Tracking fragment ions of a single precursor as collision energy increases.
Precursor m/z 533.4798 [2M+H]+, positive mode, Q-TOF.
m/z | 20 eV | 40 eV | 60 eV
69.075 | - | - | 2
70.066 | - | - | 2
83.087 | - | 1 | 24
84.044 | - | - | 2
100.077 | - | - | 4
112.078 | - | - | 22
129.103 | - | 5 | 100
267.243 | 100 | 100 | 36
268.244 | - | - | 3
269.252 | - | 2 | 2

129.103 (C6H13N2O+) becomes the base peak at high energy, while 267.243 (C16H31N2O+) holds that role at low energy.
Formula: C16H30N2O
Smiles: CC1(C)CC(NCCC2CCC(=O)N2)CC(C)(C)C1
Name: 5-{2-[(3,3,5,5-tetramethylcyclohexyl)amino]ethyl}pyrrolidin-2-one
